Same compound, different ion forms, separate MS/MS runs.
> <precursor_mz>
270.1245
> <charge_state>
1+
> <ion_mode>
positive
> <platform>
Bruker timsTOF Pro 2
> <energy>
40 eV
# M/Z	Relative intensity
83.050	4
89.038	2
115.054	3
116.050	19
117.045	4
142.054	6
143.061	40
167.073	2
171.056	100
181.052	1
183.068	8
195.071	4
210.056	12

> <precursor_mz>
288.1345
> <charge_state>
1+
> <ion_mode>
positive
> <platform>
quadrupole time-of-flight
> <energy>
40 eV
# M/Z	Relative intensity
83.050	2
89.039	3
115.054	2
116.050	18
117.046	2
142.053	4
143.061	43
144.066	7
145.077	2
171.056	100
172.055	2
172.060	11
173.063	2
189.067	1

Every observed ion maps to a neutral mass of 287.1278 from 270.1245 as [M+H-H2O]+; 287.1272 from 288.1345 as [M+H]+.
What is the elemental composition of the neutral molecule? C15H17N3O3. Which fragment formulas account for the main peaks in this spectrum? from the [M+H-H2O]+ precursor, 183.068 C12H9NO+; 171.056 C10H7N2O+; 143.061 C9H7N2+; 142.054 C9H6N2+; 116.050 C8H6N+. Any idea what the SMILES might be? C(=O)(O)C(C)C(C)NC(=O)c1ccc(-n2cccn2)cc1.
